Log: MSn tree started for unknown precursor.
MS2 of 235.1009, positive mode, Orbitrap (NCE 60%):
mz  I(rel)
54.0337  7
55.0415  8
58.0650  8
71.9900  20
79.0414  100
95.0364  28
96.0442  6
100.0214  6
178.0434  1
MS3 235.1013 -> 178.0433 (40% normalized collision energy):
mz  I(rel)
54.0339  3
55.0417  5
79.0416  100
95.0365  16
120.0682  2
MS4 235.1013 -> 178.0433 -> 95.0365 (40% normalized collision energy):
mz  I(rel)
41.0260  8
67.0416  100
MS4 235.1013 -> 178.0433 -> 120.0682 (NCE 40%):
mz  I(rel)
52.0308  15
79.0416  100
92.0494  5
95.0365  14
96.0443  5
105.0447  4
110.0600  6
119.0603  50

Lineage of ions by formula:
C11H15N4S+ -(C3H7N)-> C8H8N3S+ -(CNS)-> C7H8N2+
- Which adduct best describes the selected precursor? [M+H]+
- Molecular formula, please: C11H14N4S
- What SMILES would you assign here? CC(=NNC(=S)N1CCC1)c1ccccn1
